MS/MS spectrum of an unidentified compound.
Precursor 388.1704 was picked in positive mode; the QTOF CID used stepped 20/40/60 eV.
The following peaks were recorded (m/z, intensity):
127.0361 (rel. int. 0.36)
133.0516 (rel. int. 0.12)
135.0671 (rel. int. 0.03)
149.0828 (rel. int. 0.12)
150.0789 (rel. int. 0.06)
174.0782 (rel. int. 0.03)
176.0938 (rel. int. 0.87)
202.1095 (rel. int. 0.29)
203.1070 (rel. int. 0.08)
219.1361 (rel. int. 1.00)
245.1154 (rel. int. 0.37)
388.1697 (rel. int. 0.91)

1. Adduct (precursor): [M+H]+
2. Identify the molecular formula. C18H19F2N7O
3. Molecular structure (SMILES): Cn1ncc2c(N3CCN(C(=O)NCc4ccc(F)cc4F)CC3)ncnc21
4. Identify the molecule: N-[(2,4-difluorophenyl)methyl]-4-{1-methyl-1H-pyrazolo[3,4-d]pyrimidin-4-yl}piperazine-1-carboxamide
